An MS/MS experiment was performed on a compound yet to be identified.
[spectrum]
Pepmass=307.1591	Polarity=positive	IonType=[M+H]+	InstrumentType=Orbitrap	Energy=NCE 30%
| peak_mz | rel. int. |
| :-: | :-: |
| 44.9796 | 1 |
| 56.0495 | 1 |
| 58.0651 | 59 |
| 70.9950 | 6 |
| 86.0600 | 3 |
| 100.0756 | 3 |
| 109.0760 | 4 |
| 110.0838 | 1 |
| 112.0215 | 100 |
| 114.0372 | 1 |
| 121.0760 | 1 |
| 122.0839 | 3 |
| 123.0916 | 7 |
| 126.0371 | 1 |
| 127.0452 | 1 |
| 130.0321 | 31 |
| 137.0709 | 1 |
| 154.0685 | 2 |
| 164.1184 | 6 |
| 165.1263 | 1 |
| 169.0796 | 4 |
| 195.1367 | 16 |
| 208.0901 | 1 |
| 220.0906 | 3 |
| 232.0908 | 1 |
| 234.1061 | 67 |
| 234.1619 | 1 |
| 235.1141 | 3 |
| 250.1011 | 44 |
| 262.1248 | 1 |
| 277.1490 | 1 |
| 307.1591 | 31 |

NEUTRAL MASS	306.1514
PRECURSOR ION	C15H23N4OS+
FRAGMENTS	250.1011 C12H16N3OS+; 234.1061 C12H16N3S+; 195.1367 C10H17N3O+; 164.1184 C9H14N3+; 123.0916 C7H11N2+; 112.0215 C5H6NS+; 109.0760 C6H9N2+; 58.0651 C3H8N+
DIAGNOSTIC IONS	100.0756 = methylene-morpholinium
FORMULA	C15H22N4OS
RDBE	7
GROUPS	tertiary amine, morpholine, pyrazole, thiazole
SMILES	Cc1nc(Cn2nc(C)c(C3COCCN3C)c2C)cs1
